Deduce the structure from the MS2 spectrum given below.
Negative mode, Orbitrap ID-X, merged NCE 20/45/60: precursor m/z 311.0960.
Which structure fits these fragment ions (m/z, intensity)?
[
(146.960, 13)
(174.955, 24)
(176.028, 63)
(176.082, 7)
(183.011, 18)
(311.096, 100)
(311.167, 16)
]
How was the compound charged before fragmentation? [M-H]-
Monoisotopic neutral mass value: 312.1045
Which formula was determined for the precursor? C16H15N4OS-
Deduce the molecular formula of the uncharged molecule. C16H16N4OS
Q: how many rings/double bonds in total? 11
Substructures: amide, pyridine, thiazole
Structural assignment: Cc1ccc(C)n1CC(=O)Nc1nc(-c2ccccn2)cs1
